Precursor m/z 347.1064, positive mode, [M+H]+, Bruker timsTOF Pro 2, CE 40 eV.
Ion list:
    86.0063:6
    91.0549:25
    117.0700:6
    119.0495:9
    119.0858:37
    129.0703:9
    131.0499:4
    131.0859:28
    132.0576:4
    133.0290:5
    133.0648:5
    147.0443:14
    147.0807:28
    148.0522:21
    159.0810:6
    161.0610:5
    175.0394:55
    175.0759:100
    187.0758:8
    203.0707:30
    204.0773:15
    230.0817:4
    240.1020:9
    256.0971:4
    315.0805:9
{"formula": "C17H18N2O4S", "smiles": "CCCc1cc(=O)oc2cc(Oc3nc(C(C)OC)ns3)ccc12"}
